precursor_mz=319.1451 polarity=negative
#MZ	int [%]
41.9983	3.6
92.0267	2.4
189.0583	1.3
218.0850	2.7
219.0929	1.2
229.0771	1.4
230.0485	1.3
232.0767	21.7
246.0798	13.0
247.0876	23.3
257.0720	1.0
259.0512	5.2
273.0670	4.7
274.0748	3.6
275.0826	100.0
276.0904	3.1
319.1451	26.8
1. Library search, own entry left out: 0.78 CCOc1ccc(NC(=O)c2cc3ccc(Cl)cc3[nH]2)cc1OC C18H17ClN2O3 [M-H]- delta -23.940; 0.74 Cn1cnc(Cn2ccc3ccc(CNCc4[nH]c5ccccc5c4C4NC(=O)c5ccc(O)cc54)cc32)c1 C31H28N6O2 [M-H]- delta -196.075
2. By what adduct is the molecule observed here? [M-H]-
3. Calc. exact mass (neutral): 320.1525
4. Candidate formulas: C20H20N2O2 (-0.3 ppm), C17H24ClF3 (+1.6 ppm), C13H20N8S (-2.5 ppm), C15H23F3N2S (-3.2 ppm), C14H26Cl2N4 (-3.4 ppm); 18 CHNOPSFCl formulas within 5 ppm
5. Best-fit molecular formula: C20H20N2O2
6. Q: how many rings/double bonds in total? 12
7. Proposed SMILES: Cc1ccc2c(NC(=O)c3ccc(OC(C)C)cc3)cccc2n1
8. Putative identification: 4-isopropoxy-N-(2-methylquinolin-5-yl)benzamide
9. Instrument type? Orbitrap ID-X, MSn scans merged into one pseudo-MS2
10. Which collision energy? NCE 20/40/45/60 merged
